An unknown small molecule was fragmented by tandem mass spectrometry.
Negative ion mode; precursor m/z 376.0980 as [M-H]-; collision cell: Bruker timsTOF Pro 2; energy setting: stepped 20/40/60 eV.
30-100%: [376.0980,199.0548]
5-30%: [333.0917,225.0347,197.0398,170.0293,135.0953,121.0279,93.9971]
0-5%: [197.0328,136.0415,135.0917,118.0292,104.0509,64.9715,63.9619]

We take [M-H]-, so the intact neutral weighs 376.0980 + 1.0073 = 377.1053 Da.
Within 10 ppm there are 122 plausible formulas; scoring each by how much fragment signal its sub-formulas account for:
C10H19N9O3S2 +0.1 ppm, 98%
C14H20FN3O6S -1.1 ppm, 100%
C17H19N3O5S +1.9 ppm, 100%
C15H24NO6PS -2.4 ppm, 96%
C15H21F2N3O2S2 +2.5 ppm, 98%
Equal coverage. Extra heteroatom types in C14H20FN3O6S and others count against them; C17H19N3O5S stands (+1.9 ppm, RDBE 10).
Sub-formulas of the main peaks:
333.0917 C16H17N2O4S-, loss of isocyanic acid (CHNO)
199.0548 C8H11N2O2S-, loss of C9H7NO3
170.0293 C7H8NO2S-, loss of C10H10N2O3
136.0415 C7H6NO2-, loss of C10H12N2O3S
135.0917 C8H11N2-, loss of C9H7NO5S
118.0292 C7H4NO-, loss of C10H14N2O4S
93.9971 CH4NO2S-, loss of C16H14N2O3
In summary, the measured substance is CNS(=O)(=O)c1cccc(CNC(=O)NCc2ccc3c(c2)OCO3)c1, of composition C17H19N3O5S.
